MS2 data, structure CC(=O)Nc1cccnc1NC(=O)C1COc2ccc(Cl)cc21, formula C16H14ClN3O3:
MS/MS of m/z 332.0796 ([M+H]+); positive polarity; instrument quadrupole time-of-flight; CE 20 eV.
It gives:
110.0719 164 C5H8N3+
125.0158 34 C7H6Cl+
134.0718 43 C7H8N3+
152.0823 614 C7H10N3O+
153.0105 320 C8H6ClO+
272.0593 33 C14H11ClN3O+
290.0698 999 C14H13ClN3O2+
332.0802 575 C16H15ClN3O3+
